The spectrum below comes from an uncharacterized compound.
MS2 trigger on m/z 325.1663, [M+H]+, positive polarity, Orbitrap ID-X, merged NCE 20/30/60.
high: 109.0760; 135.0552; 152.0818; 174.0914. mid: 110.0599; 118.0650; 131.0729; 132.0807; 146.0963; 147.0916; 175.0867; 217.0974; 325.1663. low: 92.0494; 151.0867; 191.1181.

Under [M+H]+, neutral M equals 325.1663 - 1.0073 = 324.1590 Da.
Entry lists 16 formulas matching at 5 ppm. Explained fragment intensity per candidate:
C9H22FN8O2P +0.9 ppm, 82%
C18H20N4O2 +1.2 ppm, 100%
C15H21FN4O3 -2.3 ppm, 100%
C16H25N2O3P -3.9 ppm, 75%
Coverage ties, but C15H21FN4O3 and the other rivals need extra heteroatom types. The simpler C18H20N4O2 is right (+1.2 ppm; RDBE 11).
Identify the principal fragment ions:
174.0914 C11H12NO+, loss of C7H9N3O
152.0818 C7H10N3O+, loss of C11H11NO
146.0963 C10H12N+, loss of C8H9N3O2
135.0552 C7H7N2O+, loss of C11H14N2O
109.0760 C6H9N2+, loss of C12H12N2O2
Which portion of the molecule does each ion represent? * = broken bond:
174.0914 *C1CC(=O)N(c2ccc(C)cc2)C1
152.0818 *NC(=O)Nc1cccc(C)n1
135.0552 *C(=O)Nc1cccc(C)n1
109.0760 *Nc1cccc(C)n1
Formula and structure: C18H20N4O2; c1(NC(=O)NC2CC(=O)N(c3ccc(C)cc3)C2)cccc(C)n1
Isomers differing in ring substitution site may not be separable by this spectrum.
